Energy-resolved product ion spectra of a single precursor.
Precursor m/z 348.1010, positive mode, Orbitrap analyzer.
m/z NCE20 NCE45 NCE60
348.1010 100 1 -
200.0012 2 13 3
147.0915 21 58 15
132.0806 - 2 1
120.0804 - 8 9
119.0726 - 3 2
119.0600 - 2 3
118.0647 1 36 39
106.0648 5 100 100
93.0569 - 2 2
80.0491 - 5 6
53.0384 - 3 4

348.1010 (C16H18N3O4S+) dominates at low energy and 106.0648 (C7H8N+) at high energy.
Question: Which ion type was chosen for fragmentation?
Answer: [M+H]+
Question: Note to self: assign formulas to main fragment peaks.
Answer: 200.0012 C7H6NO4S+; 147.0915 C9H11N2+; 118.0647 C8H8N+; 106.0648 C7H8N+
Question: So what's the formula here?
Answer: C16H17N3O4S
Question: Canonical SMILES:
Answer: c1cccc(C2CCN(S(=O)(=O)c3c(C)cccc3[N+](=O)[O-])C2)n1
